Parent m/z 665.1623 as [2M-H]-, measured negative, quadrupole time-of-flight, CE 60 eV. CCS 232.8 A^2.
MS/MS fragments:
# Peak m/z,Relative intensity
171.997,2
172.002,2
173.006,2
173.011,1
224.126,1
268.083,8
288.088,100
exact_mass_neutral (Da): 333.0846. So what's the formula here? C14H17F2NO4S. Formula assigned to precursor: C28H33F4N2O8S2-. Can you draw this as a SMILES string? O=C(O)CC1CCCCN1S(=O)(=O)c1cccc(C(F)F)c1.
